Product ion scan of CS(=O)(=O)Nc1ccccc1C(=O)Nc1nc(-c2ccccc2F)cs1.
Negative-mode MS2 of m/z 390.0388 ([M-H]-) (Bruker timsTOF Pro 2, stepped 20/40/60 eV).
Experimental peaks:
(390.0389,1.00) [C17H13FN3O3S2-]
(292.0562,0.64)
(312.0623,0.63) [C16H11FN3OS-]
(173.0183,0.54) [C9H5N2S-]
(172.0105,0.15)
CCS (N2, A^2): 187.4
